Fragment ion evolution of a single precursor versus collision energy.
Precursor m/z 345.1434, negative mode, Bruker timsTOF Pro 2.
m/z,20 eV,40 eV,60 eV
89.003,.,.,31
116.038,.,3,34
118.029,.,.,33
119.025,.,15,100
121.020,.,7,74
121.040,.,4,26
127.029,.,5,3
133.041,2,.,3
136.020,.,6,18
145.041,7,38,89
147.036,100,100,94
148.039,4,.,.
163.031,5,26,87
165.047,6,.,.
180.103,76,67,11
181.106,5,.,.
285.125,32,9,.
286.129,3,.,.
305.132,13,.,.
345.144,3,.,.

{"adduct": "[M-H]-", "fragments": "305.132 C16H18FN2O3-, 285.125 C16H17N2O3-, 163.031 C8H4FN2O-, 145.041 C8H5N2O-, 136.020 C7H3FNO-, 121.040 C6H5N2O-, 119.025 C6H3N2O-, 118.029 C7H4NO-", "formula": "C16H21F3N2O3", "smiles": "CCC1OCCCC1C(=O)NCc1ccncc1OCC(F)(F)F"}
